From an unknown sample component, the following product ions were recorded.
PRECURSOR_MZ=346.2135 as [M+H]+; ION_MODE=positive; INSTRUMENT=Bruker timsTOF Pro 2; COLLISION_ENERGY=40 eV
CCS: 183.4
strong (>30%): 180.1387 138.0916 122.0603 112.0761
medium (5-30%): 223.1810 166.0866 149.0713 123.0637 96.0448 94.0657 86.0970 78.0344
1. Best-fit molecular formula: C19H27N3O3
2. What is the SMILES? CC(Oc1cccnc1)C(=O)NC1CCC(C(=O)N2CCCCC2)C1
